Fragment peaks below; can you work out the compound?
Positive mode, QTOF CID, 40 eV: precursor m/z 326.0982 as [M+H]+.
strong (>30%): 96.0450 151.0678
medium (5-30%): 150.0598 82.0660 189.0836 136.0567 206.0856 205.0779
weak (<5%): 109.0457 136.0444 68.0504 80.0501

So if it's [M+H]+, the molecule itself is 326.0982 - 1.0073 = 325.0909 Da.
Formula: C14H16FN3O3S, +3.9 ppm, RDBE 8 (one of 68 candidates at 10 ppm).
Main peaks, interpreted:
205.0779 C11H10FN2O+, loss of C3H7NO2S
189.0836 C11H10FN2+, loss of C3H7NO3S
151.0678 C8H8FN2+, loss of C6H9NO3S
150.0598 C5H12NO2S+, loss of C9H5FN2O
136.0444 C4H10NO2S+, loss of C10H7FN2O
109.0457 C7H6F+, loss of C7H11N3O3S; fluorobenzyl
82.0660 C5H8N+, loss of C9H9FN2O3S
68.0504 C4H6N+, loss of C10H11FN2O3S
Explained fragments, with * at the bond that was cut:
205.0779 *C(*)Cc1nc(-c2ccc(C)cc2F)no1
150.0598 *CC1CNCCS1(=O)=O
136.0444 *C1CNCCS1(=O)=O
109.0457 *c1ccc(C)cc1F
Our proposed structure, Cc1ccc(-c2noc(CC3CNCCS3(=O)=O)n2)c(F)c1, matches the formula C14H16FN3O3S.
